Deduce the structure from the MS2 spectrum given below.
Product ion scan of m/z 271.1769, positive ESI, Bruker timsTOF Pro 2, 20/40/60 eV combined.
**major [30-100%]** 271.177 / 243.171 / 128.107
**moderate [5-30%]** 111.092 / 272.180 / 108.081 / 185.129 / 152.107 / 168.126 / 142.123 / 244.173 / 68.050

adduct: [M+H]+
formula: C12H22N4O3
smiles: n1nc(CN2CC(C)OC(C)C2)cn1CC(O)CO
name: 3-(4-{[(2R,6S)-2,6-dimethylmorpholin-4-yl]methyl}-1H-1,2,3-triazol-1-yl)propane-1,2-diol
